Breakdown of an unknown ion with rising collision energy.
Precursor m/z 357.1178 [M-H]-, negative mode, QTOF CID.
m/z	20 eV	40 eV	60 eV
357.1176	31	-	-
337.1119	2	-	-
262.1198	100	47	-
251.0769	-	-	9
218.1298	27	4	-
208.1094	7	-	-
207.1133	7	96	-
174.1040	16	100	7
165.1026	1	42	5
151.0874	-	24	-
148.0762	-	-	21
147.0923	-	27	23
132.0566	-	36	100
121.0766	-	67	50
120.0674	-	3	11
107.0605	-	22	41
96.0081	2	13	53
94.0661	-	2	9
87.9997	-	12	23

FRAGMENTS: 207.1133 C11H15N2O2-, 174.1040 C10H12N3-, 165.1026 C9H13N2O-, 151.0874 C8H11N2O-, 148.0762 C9H10NO-, 147.0923 C9H11N2-, 132.0566 C7H6N3-, 121.0766 C7H9N2-
FORMULA: C15H17F3N4O3
SMILES: CC1Cc2c(nn(C)c2C(=O)NCc2cc(C(F)(F)F)no2)C(C)O1
